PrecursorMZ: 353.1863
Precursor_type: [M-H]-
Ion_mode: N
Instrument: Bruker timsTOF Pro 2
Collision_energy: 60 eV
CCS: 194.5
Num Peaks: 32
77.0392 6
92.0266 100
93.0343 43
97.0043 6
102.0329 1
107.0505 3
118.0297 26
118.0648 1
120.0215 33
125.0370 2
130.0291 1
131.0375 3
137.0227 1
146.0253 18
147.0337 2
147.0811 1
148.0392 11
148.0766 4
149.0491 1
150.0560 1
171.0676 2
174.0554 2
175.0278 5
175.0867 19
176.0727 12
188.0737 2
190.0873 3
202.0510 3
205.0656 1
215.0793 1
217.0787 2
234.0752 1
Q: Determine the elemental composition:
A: C21H26N2O3
Q: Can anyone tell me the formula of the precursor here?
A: C21H25N2O3-
Q: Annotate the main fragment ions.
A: 120.0215 C7H4O2-; 93.0343 C6H5O-; 92.0266 C6H4O-
Q: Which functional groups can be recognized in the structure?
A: amide; methoxy; benzene ring
Q: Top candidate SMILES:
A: COc1ccc(C(=O)NC(C(=O)NC(C)c2ccccc2)C(C)C)cc1
